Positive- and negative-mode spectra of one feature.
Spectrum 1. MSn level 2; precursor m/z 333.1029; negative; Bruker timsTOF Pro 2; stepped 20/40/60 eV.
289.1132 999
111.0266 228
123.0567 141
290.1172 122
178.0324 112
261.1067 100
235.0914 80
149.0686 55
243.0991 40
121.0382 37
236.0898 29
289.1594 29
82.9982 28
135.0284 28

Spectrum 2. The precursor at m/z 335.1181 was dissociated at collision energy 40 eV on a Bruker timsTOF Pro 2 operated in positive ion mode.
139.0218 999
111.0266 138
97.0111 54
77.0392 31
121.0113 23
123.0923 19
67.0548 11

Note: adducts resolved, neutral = 334.1102 from 333.1029 as [M-H]-; 334.1108 from 335.1181 as [M+H]+.
Formula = C15H18N4O3S
Fragments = from the [M-H]- precursor, 289.1132 C14H17N4OS-; 178.0324 C9H8NOS-; 111.0266 C6H7S-
Smiles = O=C(O)c1cn(C2CCCN(C(=O)c3sccc3CC)C2)nn1
